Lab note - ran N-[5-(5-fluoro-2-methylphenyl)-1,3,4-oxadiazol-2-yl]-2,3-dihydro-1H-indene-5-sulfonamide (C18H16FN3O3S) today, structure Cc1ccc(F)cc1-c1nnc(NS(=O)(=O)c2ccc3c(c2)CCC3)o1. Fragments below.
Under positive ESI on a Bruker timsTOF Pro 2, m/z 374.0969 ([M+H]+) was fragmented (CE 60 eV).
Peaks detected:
Peak m/z	height
91.0546	50
115.0545	100
117.0702	46
134.0408	2
145.0765	4
